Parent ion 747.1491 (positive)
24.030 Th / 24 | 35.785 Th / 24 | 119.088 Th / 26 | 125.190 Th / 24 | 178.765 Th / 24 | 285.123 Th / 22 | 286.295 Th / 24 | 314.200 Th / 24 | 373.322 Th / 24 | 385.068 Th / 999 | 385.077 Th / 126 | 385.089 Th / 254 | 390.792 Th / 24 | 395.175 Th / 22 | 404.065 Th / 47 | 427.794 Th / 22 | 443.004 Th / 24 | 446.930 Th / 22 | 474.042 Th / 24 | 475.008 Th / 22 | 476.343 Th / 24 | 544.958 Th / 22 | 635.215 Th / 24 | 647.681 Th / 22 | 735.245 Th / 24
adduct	[2M+Na]+
formula	C14H14N6O4S
smiles	CN1CCC(NC(=O)c2ccc3c(c2)S(=O)(=O)Nc2ncnn2-3)C1=O
instrument	Bruker timsTOF Pro 2
collision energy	20 eV
ccs	250.7
